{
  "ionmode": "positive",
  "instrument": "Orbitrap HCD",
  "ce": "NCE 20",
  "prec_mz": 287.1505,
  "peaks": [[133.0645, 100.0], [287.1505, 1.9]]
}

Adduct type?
[M+H]+
Mass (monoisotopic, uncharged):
286.1430
Formula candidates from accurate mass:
C15H18N4O2 (+0.9 ppm), C8H18N10S (-1.5 ppm), C11H23FO7 (+1.5 ppm), C10H19ClN8 (+3.9 ppm), C13H23N2O3P (-4.9 ppm); 11 CHNOPSFCl formulas within 5 ppm
Give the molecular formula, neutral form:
C15H18N4O2
Which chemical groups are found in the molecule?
amide, alcohol, benzene ring
Which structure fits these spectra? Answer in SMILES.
Cc1ccc(C)c(C(=O)N2CC(n3cc(CO)nn3)C2)c1
